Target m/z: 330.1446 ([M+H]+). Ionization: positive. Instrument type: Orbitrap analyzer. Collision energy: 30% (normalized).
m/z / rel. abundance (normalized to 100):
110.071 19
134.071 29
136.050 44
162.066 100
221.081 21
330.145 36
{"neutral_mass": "329.1376", "precursor_ion": "C17H20N3O4+", "fragments": "162.066 C8H8N3O+; 136.050 C6H6N3O+; 134.071 C7H8N3+", "formula": "C17H19N3O4", "rdbe": "10", "groups": "ketone, methoxy, benzene ring, pyrimidine", "name": "2-amino-7-(3,4,5-trimethoxyphenyl)-7,8-dihydroquinazolin-5(6H)-one", "smiles": "COc1cc(C2CC(=O)c3cnc(N)nc3C2)cc(OC)c1OC"}
